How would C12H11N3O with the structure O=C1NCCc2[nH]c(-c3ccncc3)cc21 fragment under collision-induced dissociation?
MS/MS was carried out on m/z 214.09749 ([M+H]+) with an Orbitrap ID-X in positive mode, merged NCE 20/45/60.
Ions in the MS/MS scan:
over 30%: [214.09781 / 158.08398 / 157.07612]
up to 5%: [171.09196 / 142.05262 / 156.06828]
